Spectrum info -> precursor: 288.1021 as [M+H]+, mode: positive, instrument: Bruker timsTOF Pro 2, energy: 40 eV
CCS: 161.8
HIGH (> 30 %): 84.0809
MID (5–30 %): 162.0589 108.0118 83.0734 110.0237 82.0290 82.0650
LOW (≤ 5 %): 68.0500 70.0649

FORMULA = C11H17N3O4S
SMILES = Cc1cc(C(=O)NC2CCCN(S(C)(=O)=O)C2)on1
NAME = N-(1-methanesulfonylpiperidin-3-yl)-3-methyl-1,2-oxazole-5-carboxamide
